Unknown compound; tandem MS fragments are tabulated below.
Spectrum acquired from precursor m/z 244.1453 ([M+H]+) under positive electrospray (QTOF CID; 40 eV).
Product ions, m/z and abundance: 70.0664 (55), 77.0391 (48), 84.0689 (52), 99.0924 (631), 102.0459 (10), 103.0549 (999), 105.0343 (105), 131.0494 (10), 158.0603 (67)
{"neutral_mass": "243.1372", "precursor_ion": "C14H18N3O+", "fragments": "158.0603 C10H8NO+, 99.0924 C5H11N2+, 84.0689 C4H8N2+, 77.0391 C6H5+, 70.0664 C4H8N+", "diagnostic_ions": "77.0391 = phenyl", "formula": "C14H17N3O", "rdbe": "8", "groups": "secondary amine, tertiary amine, benzene ring, piperazine", "name": "1-[(5-phenyl-1,3-oxazol-2-yl)methyl]piperazine", "smiles": "c1ccc(-c2cnc(CN3CCNCC3)o2)cc1"}
